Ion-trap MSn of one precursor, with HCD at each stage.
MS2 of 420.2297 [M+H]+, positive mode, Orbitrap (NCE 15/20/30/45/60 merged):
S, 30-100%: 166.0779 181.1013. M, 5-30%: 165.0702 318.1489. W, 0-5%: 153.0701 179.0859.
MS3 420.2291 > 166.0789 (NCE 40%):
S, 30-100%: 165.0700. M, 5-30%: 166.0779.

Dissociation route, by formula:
C25H30N3O3+ -(C12H20N3O3)-> C13H10+
{"formula": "C25H29N3O3", "smiles": "COc1nc(OCc2cccc(-c3ccccc3)c2C)ccc1CNCCNC(C)=O"}
